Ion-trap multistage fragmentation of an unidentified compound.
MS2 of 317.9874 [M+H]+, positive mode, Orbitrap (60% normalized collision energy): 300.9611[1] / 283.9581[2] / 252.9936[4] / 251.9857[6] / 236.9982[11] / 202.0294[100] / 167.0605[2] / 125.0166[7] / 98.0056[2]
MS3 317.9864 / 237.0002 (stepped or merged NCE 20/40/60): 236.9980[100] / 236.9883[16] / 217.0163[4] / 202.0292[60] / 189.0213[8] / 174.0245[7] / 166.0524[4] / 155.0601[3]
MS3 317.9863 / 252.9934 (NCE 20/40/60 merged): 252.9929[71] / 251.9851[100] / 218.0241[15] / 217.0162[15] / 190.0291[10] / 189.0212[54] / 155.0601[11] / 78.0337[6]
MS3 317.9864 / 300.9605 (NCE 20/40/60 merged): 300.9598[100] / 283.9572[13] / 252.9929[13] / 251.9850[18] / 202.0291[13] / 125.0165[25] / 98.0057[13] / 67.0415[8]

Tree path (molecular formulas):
C11H10Cl2N3O2S+, minus H3N gives C11H7Cl2N2O2S+
Question: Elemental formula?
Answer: C11H9Cl2N3O2S
Question: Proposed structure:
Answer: NS(=O)(=O)c1cnccc1Nc1ccc(Cl)c(Cl)c1
